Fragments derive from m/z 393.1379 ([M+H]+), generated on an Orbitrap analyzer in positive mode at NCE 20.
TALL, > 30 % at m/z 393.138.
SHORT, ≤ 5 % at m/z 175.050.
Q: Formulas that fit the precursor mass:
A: C21H20N4O2S (-0.2 ppm), C16H26ClF4O2P (+2.8 ppm), C15H31Cl2FN2S2 (+4.2 ppm); 74 CHNOPSFCl formulas within 5 ppm
Q: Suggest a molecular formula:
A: C21H20N4O2S
Q: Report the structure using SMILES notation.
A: c12cc(-c3nn4c(-c5ccc(C(C)(C)C)cc5)nnc4s3)ccc1OCCO2
